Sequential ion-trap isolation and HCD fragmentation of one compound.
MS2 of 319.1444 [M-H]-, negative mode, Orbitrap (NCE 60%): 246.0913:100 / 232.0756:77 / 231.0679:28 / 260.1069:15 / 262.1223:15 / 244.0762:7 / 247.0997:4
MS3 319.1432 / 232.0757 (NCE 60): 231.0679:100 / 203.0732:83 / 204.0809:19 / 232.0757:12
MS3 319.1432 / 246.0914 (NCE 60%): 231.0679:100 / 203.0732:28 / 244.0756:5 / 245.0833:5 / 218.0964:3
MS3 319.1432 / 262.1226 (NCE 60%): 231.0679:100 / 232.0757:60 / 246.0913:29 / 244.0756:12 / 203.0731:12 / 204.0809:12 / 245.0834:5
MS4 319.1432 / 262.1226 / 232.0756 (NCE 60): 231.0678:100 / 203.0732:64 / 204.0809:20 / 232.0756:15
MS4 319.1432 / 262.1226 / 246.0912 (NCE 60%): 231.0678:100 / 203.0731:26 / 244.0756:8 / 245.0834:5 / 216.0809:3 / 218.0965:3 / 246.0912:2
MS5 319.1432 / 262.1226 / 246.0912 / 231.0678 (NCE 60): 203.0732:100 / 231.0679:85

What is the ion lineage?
C20H19N2O2-, minus C4H9NO gives C16H10NO-
C20H19N2O2-, minus C3H7NO gives C17H12NO-
C20H19N2O2-, minus C2H3NO gives C18H16NO-, minus C2H6 gives C16H10NO-
C20H19N2O2-, minus C2H3NO gives C18H16NO-, minus CH4 gives C17H12NO-, minus CH3 gives C16H9NO-
- Neutral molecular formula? C20H20N2O2
- Inferred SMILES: COc1cccc(-c2[nH]c3ccccc3c2C2CCC(=O)N2C)c1
